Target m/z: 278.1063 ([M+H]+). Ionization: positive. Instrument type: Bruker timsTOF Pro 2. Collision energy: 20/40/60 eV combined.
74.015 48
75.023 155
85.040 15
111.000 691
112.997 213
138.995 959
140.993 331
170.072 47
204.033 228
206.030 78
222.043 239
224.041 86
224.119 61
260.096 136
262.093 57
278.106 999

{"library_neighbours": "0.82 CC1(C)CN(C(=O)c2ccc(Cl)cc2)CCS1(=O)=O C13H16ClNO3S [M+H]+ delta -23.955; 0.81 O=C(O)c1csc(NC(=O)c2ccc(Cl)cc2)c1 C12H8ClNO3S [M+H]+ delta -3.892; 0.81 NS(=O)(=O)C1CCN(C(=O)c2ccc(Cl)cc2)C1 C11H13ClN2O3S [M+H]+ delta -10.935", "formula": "C14H16ClN3O", "fragments": "222.043 C10H9ClN3O+, 138.995 C7H4ClO+, 111.000 C6H4Cl+", "groups": "amide; benzene ring; imidazole; aryl chloride", "smiles": "CC(C)Cn1ccnc1NC(=O)c1ccccc1Cl"}
